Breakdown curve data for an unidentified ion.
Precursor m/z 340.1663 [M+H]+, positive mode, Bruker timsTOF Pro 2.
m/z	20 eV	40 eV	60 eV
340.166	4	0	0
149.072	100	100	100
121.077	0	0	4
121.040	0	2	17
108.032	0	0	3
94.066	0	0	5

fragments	149.072 C8H9N2O+, 121.040 C6H5N2O+
formula	C19H21N3O3
smiles	COC(=O)C1Cc2ccccc2CN1C(=O)c1cnn2c1CCCC2
